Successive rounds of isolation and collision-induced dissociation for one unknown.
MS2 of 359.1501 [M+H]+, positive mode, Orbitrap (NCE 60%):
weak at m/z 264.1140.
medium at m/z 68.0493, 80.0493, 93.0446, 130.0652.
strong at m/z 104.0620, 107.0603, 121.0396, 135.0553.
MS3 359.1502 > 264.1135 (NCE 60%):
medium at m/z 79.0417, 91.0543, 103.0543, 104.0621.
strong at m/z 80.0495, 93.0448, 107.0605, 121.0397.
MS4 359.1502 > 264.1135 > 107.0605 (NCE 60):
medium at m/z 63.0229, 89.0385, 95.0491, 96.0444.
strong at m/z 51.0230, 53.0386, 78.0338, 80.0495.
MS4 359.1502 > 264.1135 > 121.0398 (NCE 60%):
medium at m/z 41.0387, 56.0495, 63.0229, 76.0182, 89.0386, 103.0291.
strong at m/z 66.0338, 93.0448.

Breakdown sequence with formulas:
C21H19N4O2+ -(C5H5NO)-> C16H14N3O+
{"formula": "C21H18N4O2", "smiles": "Nc1ncccc1-c1cc(Cc2ccc(COc3ccccn3)cc2)no1"}
